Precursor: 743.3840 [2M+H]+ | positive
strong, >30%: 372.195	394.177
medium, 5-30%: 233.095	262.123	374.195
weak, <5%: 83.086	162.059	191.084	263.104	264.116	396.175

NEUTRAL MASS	371.1879
FORMULA	C17H29N3O4S
PRECURSOR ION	C34H59N6O8S2+
SMILES	CS(=O)(=O)N1CCC(CNC(=O)C2CN(C(=O)C3CCCCC3)C2)C1
INSTRUMENT	Bruker timsTOF Pro 2
COLLISION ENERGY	20/40/60 eV combined
CCS	269.5
